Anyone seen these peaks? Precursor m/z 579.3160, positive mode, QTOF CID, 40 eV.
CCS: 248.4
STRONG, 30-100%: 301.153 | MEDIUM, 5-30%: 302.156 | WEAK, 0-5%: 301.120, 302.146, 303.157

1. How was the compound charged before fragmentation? [2M+Na]+
2. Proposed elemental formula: C15H22N2O3
3. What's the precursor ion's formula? C30H44N4NaO6+
4. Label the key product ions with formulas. 301.153 C15H22N2NaO3+
